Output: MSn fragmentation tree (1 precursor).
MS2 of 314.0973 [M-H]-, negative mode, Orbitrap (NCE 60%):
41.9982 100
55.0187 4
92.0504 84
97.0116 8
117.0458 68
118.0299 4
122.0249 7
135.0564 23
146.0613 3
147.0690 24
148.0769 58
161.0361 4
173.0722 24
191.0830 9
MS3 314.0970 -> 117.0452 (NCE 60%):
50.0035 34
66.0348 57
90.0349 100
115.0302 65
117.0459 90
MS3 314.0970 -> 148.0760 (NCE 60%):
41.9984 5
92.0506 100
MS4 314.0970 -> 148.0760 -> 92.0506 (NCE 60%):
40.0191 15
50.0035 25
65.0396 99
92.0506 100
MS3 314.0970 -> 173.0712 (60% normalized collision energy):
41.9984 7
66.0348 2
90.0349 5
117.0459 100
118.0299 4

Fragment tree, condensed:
C16H16N3O2S- -(C9H11NO2S)-> C7H5N2-
C16H16N3O2S- -(C7H6N2OS)-> C9H10NO- -(C3H4O)-> C6H6N-
C16H16N3O2S- -(C6H7NOS)-> C10H9N2O-
Which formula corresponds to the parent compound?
C16H17N3O2S
What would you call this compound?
N-[4-({2-[(3-methyl-2-thienyl)methylene]hydrazino}carbonyl)phenyl]propanamide
Best-matching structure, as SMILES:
CCC(=O)Nc1ccc(C(=O)NN=Cc2sccc2C)cc1
